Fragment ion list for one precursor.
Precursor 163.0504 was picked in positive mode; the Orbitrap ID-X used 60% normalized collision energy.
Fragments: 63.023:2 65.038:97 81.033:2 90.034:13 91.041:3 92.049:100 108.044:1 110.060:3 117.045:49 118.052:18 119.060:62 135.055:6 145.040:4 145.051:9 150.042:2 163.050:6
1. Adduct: [M+H]+
2. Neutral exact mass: 162.0429
3. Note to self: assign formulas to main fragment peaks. 119.060 C7H7N2+; 118.052 C7H6N2+; 117.045 C7H5N2+
4. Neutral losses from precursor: CO2 (carbon dioxide) to 119.060, CH2O2 (formic acid (or H2O + CO)) to 117.045
5. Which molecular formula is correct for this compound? C8H6N2O2
6. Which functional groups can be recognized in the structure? carboxylic acid; benzene ring; imidazole
7. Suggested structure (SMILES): c12cc(C(=O)O)ccc1nc[nH]2
